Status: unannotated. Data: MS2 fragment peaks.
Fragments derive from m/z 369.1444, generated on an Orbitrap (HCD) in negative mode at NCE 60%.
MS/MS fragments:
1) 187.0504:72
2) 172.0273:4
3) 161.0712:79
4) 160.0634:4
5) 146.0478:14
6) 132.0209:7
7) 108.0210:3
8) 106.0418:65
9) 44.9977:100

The [M+HCOO]- assignment implies a neutral mass of 369.1444 - 44.9982 = 324.1462 Da.
22 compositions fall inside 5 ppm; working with C19H20N2O3 (-3.7 ppm; RDBE 11).
Main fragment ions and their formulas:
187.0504 C10H7N2O2-, loss of C10H14O3
172.0273 C9H4N2O2-, loss of C11H17O3
161.0712 C9H9N2O-, loss of C11H12O4
160.0634 C9H8N2O-, loss of C11H13O4
146.0478 C8H6N2O-, loss of C12H15O4
132.0209 C8H4O2-, loss of C12H17N2O3
106.0418 C7H6O-, loss of C13H15N2O4
For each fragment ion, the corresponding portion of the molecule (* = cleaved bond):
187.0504 *C(=O)Nc1ccc2c(c1)CC(=O)N2C
172.0273 *C(=O)Nc1ccc2c(c1)CC(=O)N2*
161.0712 *Nc1ccc2c(c1)CC(=O)N2C
160.0634 *Nc1ccc2c(c1)CC(=O)N2C
Hence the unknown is CCOc1ccc(CC(=O)Nc2ccc3c(c2)CC(=O)N3C)cc1, corresponding to C19H20N2O3.
